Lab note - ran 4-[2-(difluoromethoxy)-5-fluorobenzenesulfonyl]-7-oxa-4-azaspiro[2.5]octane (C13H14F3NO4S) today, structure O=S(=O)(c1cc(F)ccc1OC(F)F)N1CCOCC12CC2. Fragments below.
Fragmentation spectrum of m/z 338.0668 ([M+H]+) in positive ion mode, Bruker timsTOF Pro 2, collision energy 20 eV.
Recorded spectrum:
68.050,23
70.066,44
96.081,177
100.077,53
112.076,163
113.084,261
128.071,130
163.044,29
201.002,66
221.009,42
224.983,64
248.019,229
268.026,38
269.008,31
274.034,77
338.067,1000
